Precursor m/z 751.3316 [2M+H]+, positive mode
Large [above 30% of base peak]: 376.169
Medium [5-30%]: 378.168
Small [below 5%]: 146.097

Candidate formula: C19H25N3O3S. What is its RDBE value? 9. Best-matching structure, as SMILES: C1CC(NC(=O)c2cc3c(C)c(C)ccc3[nH]2)CN(S(=O)(=O)C2CC2)C1. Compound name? N-[(3R)-1-(cyclopropanesulfonyl)piperidin-3-yl]-4,5-dimethyl-1H-indole-2-carboxamide. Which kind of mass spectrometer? Bruker timsTOF Pro 2. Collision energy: 20 eV. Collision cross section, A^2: 266.2.
